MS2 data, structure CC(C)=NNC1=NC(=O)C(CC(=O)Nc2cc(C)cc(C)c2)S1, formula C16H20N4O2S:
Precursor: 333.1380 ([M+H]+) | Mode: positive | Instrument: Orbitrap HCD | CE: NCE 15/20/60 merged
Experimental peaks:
212.049 100 C8H10N3O2S+
56.049 39 C3H6N+
333.137 38 C16H21N4O2S+
132.059 27 C4H10N3S+
58.995 8 C2H3S+
98.071 7 C4H8N3+
115.032 6 C4H7N2S+
202.086 6 C12H12NO2+
184.054 6 C7H10N3OS+
58.065 6 C3H8N+
86.990 5 C3H3OS+
174.092 3 C11H12NO+
